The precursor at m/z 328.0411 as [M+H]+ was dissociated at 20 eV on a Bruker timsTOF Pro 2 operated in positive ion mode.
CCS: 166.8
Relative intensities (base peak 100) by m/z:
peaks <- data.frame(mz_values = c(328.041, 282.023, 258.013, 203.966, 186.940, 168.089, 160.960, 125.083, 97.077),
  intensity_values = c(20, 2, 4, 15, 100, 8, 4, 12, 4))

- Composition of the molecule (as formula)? C11H14BrN5O2
- Annotation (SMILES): n1nnc(C(CCC)NC(=O)c2oc(Br)cc2C)[nH]1
- Compound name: 5-bromo-3-methyl-N-[1-(1H-1,2,3,4-tetrazol-5-yl)butyl]furan-2-carboxamide
